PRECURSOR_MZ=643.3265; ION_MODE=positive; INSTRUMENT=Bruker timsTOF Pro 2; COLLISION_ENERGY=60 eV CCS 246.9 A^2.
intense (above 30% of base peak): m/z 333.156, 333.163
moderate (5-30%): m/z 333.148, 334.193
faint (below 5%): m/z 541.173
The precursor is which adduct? [2M+Na]+. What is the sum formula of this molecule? C19H22N2O2.
